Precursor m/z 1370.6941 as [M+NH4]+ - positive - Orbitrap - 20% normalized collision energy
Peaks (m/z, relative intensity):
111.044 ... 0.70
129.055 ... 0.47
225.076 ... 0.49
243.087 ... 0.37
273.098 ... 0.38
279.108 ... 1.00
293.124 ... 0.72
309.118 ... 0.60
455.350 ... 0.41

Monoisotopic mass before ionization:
1352.6612
For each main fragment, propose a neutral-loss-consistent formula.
309.118 C12H21O9+, 293.124 C12H21O8+, 279.108 C11H19O8+, 273.098 C12H17O7+, 243.087 C11H15O6+, 129.055 C6H9O3+, 111.044 C6H7O2+
Formula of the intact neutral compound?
C64H104O30
Can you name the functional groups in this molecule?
ester, alcohol, glycoside
In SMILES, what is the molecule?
O1C(C)C(O)C(O)C(O)C1OC1C(OC2CCC3(C)C(CCC4(C)C3CC=C3C5CC(C)(C)CCC5(C(=O)OC5OCC(O)C(O)C5OC5OC(C)C(OC6OC(CO)C(O)C(O)C6O)C(O)C5O)C(O)CC34C)C2(C)C)OC(CO)C(OC2OCC(O)C(O)C2O)C1O
Which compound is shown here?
Helianthoside 2
